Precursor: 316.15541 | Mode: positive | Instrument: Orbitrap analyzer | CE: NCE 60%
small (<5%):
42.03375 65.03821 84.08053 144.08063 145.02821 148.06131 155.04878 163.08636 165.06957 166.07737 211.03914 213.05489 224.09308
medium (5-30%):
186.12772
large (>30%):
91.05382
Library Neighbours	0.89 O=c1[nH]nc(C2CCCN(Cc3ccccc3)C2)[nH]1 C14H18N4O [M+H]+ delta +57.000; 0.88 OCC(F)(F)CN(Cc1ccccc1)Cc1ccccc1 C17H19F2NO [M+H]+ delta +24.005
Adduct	[M+H]+
Formula	C19H17N5
Diagnostic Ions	91.05382 = benzyl/tropylium
Groups	nitrile; benzene ring; pyrimidine
Smiles	c1cccc(CN(Cc2ccccc2)c2ncc(C#N)c(N)n2)c1
